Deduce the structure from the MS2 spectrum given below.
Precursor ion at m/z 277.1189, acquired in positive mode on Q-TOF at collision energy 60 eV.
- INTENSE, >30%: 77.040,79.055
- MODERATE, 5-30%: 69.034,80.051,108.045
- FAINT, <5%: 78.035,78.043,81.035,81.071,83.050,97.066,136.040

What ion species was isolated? [M+H]+
Give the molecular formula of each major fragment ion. 108.045 C6H6NO+, 80.051 C5H6N+, 79.055 C6H7+, 77.040 C6H5+, 69.034 C4H5O+
Which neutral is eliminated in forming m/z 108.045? C8H11NO3
Proposed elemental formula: C14H16N2O4
Ring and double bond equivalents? 8
Which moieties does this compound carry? carboxylic acid, amide
Give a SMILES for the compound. O=C(NC1CC(C(=O)O)C2CC12)c1ncoc1C1CC1
What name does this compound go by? rac-(1R,2R,4S,5S)-4-(5-cyclopropyl-1,3-oxazole-4-amido)bicyclo[3.1.0]hexane-2-carboxylic acid
